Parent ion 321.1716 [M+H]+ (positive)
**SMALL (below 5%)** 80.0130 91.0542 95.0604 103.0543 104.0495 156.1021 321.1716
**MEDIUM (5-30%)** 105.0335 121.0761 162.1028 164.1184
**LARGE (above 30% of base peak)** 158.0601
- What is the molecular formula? C19H20N4O
- functional_groups: tertiary amine, benzene ring, pyridine, piperazine
- Annotation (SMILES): c1ccc(-c2oncc2CN2CCN(c3ccccn3)CC2)cc1
- Which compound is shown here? 1-[(5-PHENYL-1,2-OXAZOL-4-YL)METHYL]-4-(PYRIDIN-2-YL)PIPERAZINE
- Instrument: Orbitrap ID-X
- Collision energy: NCE 30
